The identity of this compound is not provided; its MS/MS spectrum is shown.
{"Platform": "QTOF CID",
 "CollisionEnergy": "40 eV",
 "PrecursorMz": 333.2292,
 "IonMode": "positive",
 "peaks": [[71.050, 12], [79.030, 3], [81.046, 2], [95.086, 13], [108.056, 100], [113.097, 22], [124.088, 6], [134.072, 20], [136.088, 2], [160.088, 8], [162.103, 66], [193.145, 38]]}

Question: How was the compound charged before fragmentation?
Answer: [M+H]+
Question: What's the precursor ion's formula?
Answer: C18H29N4O2+
Question: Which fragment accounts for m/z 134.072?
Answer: C7H8N3+
Question: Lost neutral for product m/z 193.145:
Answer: C8H12O2
Question: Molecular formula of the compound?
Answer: C18H28N4O2
Question: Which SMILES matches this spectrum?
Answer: CCC1OCCCC1C(=O)N(C)C1CCN(c2cnccn2)CC1
